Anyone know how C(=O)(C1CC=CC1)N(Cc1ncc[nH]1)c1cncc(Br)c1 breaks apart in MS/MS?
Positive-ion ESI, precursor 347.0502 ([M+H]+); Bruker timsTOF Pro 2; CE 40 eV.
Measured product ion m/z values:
large: m/z 81.0458 [C4H5N2+],172.9717 [C5H6BrN2+]
medium: m/z 67.0555 [C5H7+],69.0454 [C3H5N2+],184.9719 [C6H6BrN2+],253.0091 [C9H10BrN4+]
small: m/z 235.9824 [C9H7BrN3+],267.0129 [C11H12BrN2O+]
Collision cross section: 176.6
